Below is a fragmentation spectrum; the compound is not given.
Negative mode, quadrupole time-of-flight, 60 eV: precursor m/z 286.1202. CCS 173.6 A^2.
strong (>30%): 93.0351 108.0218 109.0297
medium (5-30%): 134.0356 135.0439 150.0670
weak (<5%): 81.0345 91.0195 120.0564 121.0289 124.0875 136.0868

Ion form [M-H]-; neutral M computed as 286.1202 + 1.0073 = 287.1275.
There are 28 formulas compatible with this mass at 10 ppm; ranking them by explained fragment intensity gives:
C8H17N9OS -0.7 ppm, 100%
C15H17N3O3 +1.7 ppm, 100%
C12H18FN3O4 -2.3 ppm, 100%
C10H18ClN7O +4.7 ppm, 100%
C9H18N7O2P +5.3 ppm, 100%
Coverage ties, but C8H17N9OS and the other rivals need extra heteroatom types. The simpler C15H17N3O3 is right (+1.7 ppm; RDBE 9).
Key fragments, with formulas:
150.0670 C7H8N3O-, loss of C8H8O2
135.0439 C8H7O2-, loss of C7H9N3O
134.0356 C6H4N3O-, loss of C9H12O2
124.0875 C6H10N3-, loss of C9H6O3
121.0289 C7H5O2-, loss of C8H11N3O
109.0297 C6H5O2-, loss of C9H11N3O
108.0218 C4H2N3O-, loss of C11H14O2
93.0351 C6H5O-, loss of C9H11N3O2
91.0195 C6H3O-, loss of C9H13N3O2
Structural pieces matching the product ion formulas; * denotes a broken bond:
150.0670 *C(=O)Nc1cc(C(C)C)n[nH]1
135.0439 *C1COc2ccccc2O1
124.0875 *Nc1cc(C(C)C)n[nH]1
121.0289 *COc1ccccc1O*
Taken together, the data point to CC(C)c1cc(NC(=O)C2COc3ccccc3O2)[nH]n1 (C15H17N3O3).
